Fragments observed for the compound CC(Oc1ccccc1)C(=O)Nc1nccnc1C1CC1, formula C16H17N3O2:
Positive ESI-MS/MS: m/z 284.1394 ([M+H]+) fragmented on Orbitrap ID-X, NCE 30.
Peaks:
strong (>30%): 121.0646 [C8H9O+] 162.1025 [C9H12N3+] 176.0819 [C9H10N3O+] 190.0974 [C10H12N3O+] 191.1052 [C10H13N3O+]
medium (5-30%): 120.0556 [C6H6N3+] 134.0712 [C7H8N3+] 135.0790 [C7H9N3+] 136.0869 [C7H10N3+] 147.0789 [C8H9N3+] 148.0504 [C7H6N3O+] 162.0664 [C8H8N3O+]
